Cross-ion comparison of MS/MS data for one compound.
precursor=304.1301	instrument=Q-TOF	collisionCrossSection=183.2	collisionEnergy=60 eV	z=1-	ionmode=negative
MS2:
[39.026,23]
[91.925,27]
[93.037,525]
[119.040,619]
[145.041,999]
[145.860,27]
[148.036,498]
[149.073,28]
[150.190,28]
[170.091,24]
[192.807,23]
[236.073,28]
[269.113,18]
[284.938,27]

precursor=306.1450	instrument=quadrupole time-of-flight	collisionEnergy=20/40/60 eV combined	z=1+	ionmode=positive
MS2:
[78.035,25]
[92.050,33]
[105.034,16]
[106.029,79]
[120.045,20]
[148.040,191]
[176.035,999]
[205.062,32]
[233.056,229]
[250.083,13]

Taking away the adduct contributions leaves 305.1374 from 304.1301 as [M-H]-, 305.1377 from 306.1450 as [M+H]+.
Question: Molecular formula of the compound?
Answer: C15H19N3O4
Question: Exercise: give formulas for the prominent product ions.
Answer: from the [M+H]+ precursor, 233.056 C11H9N2O4+; 176.035 C9H6NO3+; 148.040 C8H6NO2+; 106.029 C6H4NO+; 92.050 C6H6N+
Question: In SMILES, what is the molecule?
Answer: CC(C)(C)NC(=O)CNC(=O)c1ccc2c(c1)NC(=O)CO2
